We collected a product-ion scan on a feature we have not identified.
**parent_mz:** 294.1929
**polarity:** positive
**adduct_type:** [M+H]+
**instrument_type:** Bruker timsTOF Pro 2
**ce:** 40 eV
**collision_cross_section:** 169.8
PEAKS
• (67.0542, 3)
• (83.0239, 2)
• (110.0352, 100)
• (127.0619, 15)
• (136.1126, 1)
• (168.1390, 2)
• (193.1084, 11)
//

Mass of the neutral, [M+H]+ basis: 294.1929 - 1.0073 = 293.1856 Da
Q: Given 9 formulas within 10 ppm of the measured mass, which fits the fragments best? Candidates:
C14H23N5O2 +1.5 ppm, 100%
C12H28N3O3P -4.1 ppm, 23%
C9H24ClN9 +4.4 ppm, 85%
C13H27NO6 +6.1 ppm, 8%
C12H22F3N5 +9.9 ppm, 99%
Product-ion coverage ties C14H23N5O2 with C12H22F3N5; formula assigned as C14H23N5O2 (+1.5 ppm, RDBE 6).
Given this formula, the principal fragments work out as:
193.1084 C9H13N4O+, loss of C5H11NO
127.0619 C4H7N4O+, loss of C10H17NO
110.0352 C4H4N3O+, loss of C10H20N2O
Substructure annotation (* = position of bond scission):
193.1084 *C1CCCC1NC(=O)c1cnn(C)n1
127.0619 *NC(=O)c1cnn(C)n1
110.0352 *C(=O)c1cnn(C)n1
The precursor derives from N-[(1R,2S)-2-(3-methoxypyrrolidin-1-yl)cyclopentyl]-2-methyl-2H-1,2,3-triazole-4-carboxamide (C14H23N5O2), SMILES COC1CCN(C2CCCC2NC(=O)c2cnn(C)n2)C1.
